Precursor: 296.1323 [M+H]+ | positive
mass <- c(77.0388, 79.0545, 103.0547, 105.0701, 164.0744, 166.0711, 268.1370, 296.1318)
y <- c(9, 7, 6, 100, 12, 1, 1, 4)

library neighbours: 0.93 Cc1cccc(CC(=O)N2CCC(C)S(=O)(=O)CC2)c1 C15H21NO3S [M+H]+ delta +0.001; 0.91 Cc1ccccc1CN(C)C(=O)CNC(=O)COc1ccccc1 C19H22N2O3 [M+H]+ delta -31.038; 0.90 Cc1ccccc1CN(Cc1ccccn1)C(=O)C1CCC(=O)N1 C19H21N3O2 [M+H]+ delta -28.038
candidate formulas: C12H22FNO4S (-1.1 ppm), C15H21NO3S (+2.7 ppm), C16H14FN5 (+5.8 ppm), C8H18FN7O2S (+8.0 ppm), C10H19F2N5OS (-9.5 ppm); 20 CHNOPSFCl formulas within 10 ppm
formula: C15H21NO3S
smiles: Cc1cccc(CC(=O)N2CCS(=O)(=O)C(C)C2C)c1
instrument: Bruker timsTOF Pro 2
collision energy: 20/40/60 eV combined
ccs: 165.0
